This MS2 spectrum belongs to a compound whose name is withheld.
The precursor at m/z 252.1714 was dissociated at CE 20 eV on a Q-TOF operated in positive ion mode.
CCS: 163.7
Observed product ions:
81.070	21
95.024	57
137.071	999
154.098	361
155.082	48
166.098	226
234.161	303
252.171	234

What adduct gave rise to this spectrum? [M+H]+
Base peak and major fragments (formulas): 234.161 C13H20N3O+; 166.098 C8H12N3O+; 154.098 C7H12N3O+; 137.071 C7H9N2O+; 95.024 C4H3N2O+
Label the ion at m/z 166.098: C8H12N3O+
Molecular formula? C13H21N3O2
Structural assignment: CC(C)n1cnc(C(=O)NCC2CCCC2O)c1
